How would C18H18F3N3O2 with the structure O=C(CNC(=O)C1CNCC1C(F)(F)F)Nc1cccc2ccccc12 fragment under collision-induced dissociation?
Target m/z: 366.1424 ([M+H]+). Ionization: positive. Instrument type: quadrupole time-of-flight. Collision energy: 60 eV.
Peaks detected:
mz=89.020 intensity=10
mz=91.036 intensity=9
mz=98.040 intensity=25
mz=109.026 intensity=21
mz=118.047 intensity=7
mz=127.055 intensity=12
mz=137.021 intensity=34
mz=138.053 intensity=100
mz=144.081 intensity=44
mz=146.042 intensity=9
mz=156.081 intensity=7
mz=166.048 intensity=71
Ion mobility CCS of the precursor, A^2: 185.6
